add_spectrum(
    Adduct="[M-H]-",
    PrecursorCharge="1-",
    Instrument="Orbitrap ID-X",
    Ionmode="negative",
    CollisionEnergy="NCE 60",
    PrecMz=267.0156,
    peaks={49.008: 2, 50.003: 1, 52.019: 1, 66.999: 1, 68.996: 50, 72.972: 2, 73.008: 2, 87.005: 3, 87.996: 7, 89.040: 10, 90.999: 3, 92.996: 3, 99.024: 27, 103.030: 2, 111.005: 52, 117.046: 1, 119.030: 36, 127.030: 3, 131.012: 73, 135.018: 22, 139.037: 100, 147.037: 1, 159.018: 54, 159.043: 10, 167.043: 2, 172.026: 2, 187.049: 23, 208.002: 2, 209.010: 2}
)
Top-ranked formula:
C9H8ClF3N2O2
Compound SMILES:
C(=O)(O)Cn1nc(C(F)(F)F)c(Cl)c1C1CC1
